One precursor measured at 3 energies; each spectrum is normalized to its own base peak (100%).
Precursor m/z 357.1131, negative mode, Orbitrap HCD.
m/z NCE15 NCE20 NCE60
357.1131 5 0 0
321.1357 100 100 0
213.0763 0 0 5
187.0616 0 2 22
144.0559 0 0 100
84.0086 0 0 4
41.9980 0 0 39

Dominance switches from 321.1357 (C18H17N4O2-) to 144.0559 (C8H6N3-) across the collision energy range.
adduct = [M+Cl]-
fragments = 321.1357 C18H17N4O2-, 187.0616 C9H7N4O-, 144.0559 C8H6N3-, 41.9980 CNO-
formula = C18H18N4O2
smiles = O=C(NC(CO)Cc1ccccc1)c1cc(-c2ccccn2)n[nH]1
